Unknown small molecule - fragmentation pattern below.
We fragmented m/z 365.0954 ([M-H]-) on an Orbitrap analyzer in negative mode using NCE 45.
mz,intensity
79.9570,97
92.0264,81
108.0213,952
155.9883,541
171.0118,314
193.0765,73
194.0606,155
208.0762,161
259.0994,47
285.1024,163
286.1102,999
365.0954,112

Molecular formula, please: C20H18N2O3S. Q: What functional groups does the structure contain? methoxy, aniline nitrogen, sulfonamide, benzene ring, pyridine. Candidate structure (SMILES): COc1ccc(S(=O)(=O)Nc2ccccc2C=Cc2ccncc2)cc1.
